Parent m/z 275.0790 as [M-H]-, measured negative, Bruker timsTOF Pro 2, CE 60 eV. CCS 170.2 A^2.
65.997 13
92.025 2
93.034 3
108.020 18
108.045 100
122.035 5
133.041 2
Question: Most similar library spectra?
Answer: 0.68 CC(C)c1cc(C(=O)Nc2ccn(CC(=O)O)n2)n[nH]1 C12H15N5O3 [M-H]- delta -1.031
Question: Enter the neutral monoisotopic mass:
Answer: 276.0859
Question: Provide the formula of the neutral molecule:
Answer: C12H12N4O4
Question: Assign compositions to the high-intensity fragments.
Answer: 122.035 C5H4N3O-; 108.045 C6H6NO-; 108.020 C4H2N3O-; 93.034 C6H5O-; 65.997 C3NO-
Question: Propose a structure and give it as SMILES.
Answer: O=C(O)Cn1cc(NC(=O)c2cc(C3CC3)on2)cn1
